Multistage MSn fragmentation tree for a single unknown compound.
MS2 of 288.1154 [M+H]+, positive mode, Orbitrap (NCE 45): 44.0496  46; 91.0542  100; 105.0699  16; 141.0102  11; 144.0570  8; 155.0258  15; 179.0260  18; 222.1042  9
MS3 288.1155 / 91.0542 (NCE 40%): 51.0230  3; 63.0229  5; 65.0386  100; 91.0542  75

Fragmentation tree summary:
C17H19ClNO+, minus C10H12ClNO gives C7H7+
{"formula": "C17H18ClNO", "class": "Organoheterocyclic compounds / Benzazepines", "smiles": "CN1CCc2cc(Cl)c(O)cc2C(c2ccccc2)C1", "name": "UNII-UGT5535REQ"}
